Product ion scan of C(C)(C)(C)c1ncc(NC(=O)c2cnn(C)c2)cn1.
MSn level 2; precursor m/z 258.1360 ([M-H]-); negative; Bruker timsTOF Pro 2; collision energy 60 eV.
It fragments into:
{81.046|6; 107.062|14; 123.092|2; 134.072|100; 135.079|31; 150.104|24; 158.072|2; 183.067|3}
CCS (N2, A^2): 169.9
